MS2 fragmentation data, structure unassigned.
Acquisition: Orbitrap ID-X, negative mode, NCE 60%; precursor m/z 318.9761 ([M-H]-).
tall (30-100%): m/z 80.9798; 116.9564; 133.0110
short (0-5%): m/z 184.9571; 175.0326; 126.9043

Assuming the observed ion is [M-H]-, M is 318.9761 + 1.0073 = 319.9834 Da.
Against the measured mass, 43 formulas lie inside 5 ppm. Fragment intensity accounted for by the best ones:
C12H11ClFO3PS -1.7 ppm, 99%
C13H11Cl2FO2S -2.2 ppm, 99%
C6H8Cl2F2N6OS +2.6 ppm, 99%
C13H9N2O2PS2 -2.9 ppm, 99%
C14H9ClN2OS2 -3.5 ppm, 99%
Explained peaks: C14H9ClN2OS2 ties C13H11Cl2FO2S. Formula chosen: C14H9ClN2OS2 (-3.5 ppm, RDBE 11).
Fragment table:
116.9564 C4H2ClS-, loss of C10H6N2OS
80.9798 C4HS-, loss of C10H7ClN2OS
Proposed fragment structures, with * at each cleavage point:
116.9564 *c1ccc(Cl)s1
80.9798 *c1ccc(*)s1
What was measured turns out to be O=C(Nc1nc(-c2ccccc2)cs1)c1ccc(Cl)s1, i.e. C14H9ClN2OS2.
